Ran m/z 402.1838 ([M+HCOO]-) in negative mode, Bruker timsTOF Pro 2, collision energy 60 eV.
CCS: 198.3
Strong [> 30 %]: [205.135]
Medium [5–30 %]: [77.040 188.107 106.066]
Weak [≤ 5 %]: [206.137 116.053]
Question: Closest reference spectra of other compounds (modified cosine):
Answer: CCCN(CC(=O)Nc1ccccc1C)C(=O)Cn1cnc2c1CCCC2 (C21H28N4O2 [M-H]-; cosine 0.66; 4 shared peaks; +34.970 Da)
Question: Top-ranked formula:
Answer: C20H24FN3O2
Question: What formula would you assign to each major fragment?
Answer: 205.135 C12H17N2O-; 188.107 C12H14NO-; 106.066 C7H8N-; 77.040 C6H5-
Question: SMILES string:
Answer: CCCC(NC(=O)NCc1ccc(F)cc1)C(=O)NCc1ccccc1
